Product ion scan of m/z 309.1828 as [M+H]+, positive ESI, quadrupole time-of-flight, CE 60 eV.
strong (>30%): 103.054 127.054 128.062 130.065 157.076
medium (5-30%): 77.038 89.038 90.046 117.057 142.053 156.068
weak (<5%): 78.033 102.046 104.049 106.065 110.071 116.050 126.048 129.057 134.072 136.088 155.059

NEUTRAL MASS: 308.1749
CANDIDATE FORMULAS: C19H23F3 (+1.1 ppm), C17H20N6 (+1.9 ppm), C13H28N2O4S (-4.7 ppm), C13H26ClFN4O (-7.8 ppm), C15H30Cl2N2 (-10.0 ppm); 24 CHNOPSFCl formulas within 10 ppm
FORMULA: C17H20N6
DIAGNOSTIC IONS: 77.038 = phenyl
GROUPS: secondary amine; benzene ring; pyrazole
SMILES: c1(C)nc2n(n1)CC(NCc1ccc(-n3cccn3)cc1)CC2
